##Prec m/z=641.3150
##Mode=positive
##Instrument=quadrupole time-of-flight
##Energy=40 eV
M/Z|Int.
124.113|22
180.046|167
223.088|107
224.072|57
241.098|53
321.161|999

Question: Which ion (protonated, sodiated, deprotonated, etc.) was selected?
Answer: [2M+H]+
Question: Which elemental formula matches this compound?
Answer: C17H21FN2O3
Question: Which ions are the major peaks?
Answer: 321.161 C17H22FN2O3+; 241.098 C11H14FN2O3+; 224.072 C11H11FNO3+; 223.088 C11H12FN2O2+; 180.046 C9H7FNO2+
Question: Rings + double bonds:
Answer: 8
Question: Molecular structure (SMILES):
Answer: CC(=O)Nc1ccc(F)c(C(=O)N2CCOC3CCCCC32)c1
